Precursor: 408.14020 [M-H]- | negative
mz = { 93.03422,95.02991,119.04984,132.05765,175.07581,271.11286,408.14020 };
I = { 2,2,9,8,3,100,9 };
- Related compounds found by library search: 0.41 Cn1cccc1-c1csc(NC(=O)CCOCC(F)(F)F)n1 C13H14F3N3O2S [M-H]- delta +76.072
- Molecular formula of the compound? C24H21F2NO3
- Class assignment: Beta lactams
- Contained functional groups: lactam, phenol, alcohol, benzene ring, aryl fluoride
- So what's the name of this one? Ezetimibe
- Translate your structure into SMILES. O=C1C(CCC(O)c2ccc(F)cc2)C(c2ccc(O)cc2)N1c1ccc(F)cc1
- Instrument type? Orbitrap ID-X
- CE: NCE 15/20/60 merged
